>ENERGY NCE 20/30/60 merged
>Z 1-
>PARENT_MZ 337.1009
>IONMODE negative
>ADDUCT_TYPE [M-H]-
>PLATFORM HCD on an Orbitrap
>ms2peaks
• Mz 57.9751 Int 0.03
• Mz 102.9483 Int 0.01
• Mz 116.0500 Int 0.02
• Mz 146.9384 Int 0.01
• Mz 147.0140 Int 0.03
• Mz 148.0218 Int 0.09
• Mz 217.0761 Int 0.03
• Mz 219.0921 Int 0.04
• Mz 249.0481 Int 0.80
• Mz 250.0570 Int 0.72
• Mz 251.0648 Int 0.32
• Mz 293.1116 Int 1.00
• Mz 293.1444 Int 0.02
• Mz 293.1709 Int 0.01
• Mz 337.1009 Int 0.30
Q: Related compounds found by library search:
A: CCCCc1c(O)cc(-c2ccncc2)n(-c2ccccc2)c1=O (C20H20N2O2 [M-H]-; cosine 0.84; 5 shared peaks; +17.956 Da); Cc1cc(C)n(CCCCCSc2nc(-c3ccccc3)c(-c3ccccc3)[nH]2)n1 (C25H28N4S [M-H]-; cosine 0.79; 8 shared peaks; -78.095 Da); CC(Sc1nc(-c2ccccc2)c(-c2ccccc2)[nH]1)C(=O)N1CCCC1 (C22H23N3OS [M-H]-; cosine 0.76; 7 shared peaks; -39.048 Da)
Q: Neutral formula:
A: C19H18N2O2S
Q: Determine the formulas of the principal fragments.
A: 293.1116 C18H17N2S-, 250.0570 C15H10N2S-, 249.0481 C15H9N2S-
Q: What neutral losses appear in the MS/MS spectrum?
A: CO2 (carbon dioxide) to 293.1116
Q: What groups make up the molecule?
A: carboxylic acid; thioether; benzene ring; imidazole
Q: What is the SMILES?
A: S(c1nc(-c2ccccc2)c(-c2ccccc2)[nH]1)C(CC)C(=O)O
Q: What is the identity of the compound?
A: 2-[(4,5-diphenyl-1H-imidazol-2-yl)sulfanyl]butanoic acid
